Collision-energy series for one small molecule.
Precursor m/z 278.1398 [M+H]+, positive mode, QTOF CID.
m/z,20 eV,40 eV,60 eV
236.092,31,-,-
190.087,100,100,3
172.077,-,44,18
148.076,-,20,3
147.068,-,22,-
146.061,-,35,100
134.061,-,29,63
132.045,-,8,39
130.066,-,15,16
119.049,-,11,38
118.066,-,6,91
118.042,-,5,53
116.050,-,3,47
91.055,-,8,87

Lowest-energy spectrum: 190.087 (C11H12NO2+) on top. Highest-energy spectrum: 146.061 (C9H8NO+) on top.
For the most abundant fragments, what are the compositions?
236.092 C12H14NO4+; 190.087 C11H12NO2+; 172.077 C11H10NO+; 148.076 C9H10NO+; 147.068 C9H9NO+; 146.061 C9H8NO+; 134.061 C8H8NO+; 132.045 C8H6NO+
What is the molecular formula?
C15H19NO4
Which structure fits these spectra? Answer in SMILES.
C1(=O)c2ccccc2CN1CC(C)(O)C(=O)OC(C)C
